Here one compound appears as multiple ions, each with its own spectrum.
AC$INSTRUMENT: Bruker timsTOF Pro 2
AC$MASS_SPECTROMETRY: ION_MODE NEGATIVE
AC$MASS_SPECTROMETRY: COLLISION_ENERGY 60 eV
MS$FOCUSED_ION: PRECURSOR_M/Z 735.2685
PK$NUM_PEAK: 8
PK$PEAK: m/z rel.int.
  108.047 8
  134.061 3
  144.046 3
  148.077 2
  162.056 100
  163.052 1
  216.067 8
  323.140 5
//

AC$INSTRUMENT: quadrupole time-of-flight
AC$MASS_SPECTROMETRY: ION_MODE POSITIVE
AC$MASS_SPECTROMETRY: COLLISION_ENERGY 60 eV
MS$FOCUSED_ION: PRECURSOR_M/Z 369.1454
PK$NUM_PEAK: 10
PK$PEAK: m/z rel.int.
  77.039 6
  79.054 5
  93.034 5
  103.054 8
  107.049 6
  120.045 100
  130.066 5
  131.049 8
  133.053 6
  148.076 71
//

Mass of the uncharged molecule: 368.1379 from 735.2685 as [2M-H]-, 368.1381 from 369.1454 as [M+H]+.
Deduce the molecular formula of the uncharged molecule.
C20H20N2O5
Annotated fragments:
from the [2M-H]- precursor, 323.140 C19H19N2O3-, 216.067 C12H10NO3-, 162.056 C9H8NO2-, 144.046 C9H6NO-, 108.047 C6H6NO-
Write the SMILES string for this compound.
CC1Oc2ccccc2N(CCC(=O)NC(C(=O)O)c2ccccc2)C1=O
